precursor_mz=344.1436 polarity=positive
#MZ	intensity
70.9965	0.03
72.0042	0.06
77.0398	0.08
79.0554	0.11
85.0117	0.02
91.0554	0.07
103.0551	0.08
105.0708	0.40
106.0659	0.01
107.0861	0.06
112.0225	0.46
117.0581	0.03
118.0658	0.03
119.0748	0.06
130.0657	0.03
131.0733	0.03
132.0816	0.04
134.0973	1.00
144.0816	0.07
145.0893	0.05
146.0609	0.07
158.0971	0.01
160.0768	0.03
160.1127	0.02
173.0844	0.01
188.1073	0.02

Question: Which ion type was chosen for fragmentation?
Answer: [M+H]+
Question: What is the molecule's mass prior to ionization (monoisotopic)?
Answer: 343.1354
Question: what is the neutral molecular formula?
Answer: C18H21N3O2S
Question: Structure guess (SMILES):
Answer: Cc1csc(CNC(=O)C2CC(=O)N(c3cccc(C)c3C)C2)n1
Question: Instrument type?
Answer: Bruker timsTOF Pro 2
Question: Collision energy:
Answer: 60 eV
Question: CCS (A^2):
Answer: 172.7
